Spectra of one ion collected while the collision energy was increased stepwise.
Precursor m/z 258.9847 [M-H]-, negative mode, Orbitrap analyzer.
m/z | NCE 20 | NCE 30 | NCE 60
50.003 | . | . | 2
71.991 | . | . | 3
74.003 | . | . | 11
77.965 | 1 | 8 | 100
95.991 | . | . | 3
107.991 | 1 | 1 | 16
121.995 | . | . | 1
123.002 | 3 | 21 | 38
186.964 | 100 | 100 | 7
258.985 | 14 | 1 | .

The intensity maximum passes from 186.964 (C5H3N2O2S2-) at low energy to 77.965 (NO2S-) at high energy.
What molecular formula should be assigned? C8H8N2O4S2
Top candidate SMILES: O=S(=O)(NCCC(=O)O)c1ccsc1C#N
